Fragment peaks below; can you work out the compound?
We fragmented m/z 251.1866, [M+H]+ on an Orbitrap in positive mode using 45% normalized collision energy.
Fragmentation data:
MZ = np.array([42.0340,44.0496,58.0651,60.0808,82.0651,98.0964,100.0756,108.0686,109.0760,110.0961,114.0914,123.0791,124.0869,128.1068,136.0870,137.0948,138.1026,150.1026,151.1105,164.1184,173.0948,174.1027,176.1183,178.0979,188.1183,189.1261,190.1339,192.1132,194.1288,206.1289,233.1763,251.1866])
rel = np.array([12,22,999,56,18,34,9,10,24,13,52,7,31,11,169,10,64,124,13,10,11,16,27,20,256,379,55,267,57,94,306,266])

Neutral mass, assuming [M+H]+: 251.1866 - 1.0073 = 250.1793 Da.
The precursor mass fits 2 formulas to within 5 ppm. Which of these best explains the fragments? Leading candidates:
C13H22N4O -0.2 ppm, 91%
C10H23FN4O2 -4.7 ppm, 38%
Annotation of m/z 189.1261 as C11H15N3+ requires C13H22N4O; C10H23FN4O2 cannot supply it.
best_formula=C13H22N4O ppm_error=-0.2 rdbe=5
Diagnostic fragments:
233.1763 C13H21N4+, loss of water (H2O)
206.1289 C11H16N3O+, loss of dimethylamine or ethylamine (C2H7N)
192.1132 C10H14N3O+, loss of C3H9N
189.1261 C11H15N3+, loss of C2H8NO
188.1183 C11H14N3+, loss of C2H9NO
150.1026 C8H12N3+, loss of C5H11NO
138.1026 C7H12N3+, loss of C6H11NO
136.0870 C7H10N3+, loss of C6H13NO
58.0651 C3H8N+, loss of C10H15N3O; dimethyliminium
Possible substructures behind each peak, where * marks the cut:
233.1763 *C1(CN(C)C)CCN(c2cc(CC)ncn2)C1
206.1289 *CC1(O)CCN(c2cc(CC)ncn2)C1
192.1132 *C1(O)CCN(c2cc(CC)ncn2)C1
189.1261 *CC1(*)CCN(c2cc(CC)ncn2)C1
All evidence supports C13H22N4O with the connectivity CCc1cc(N2CCC(O)(CN(C)C)C2)ncn1.
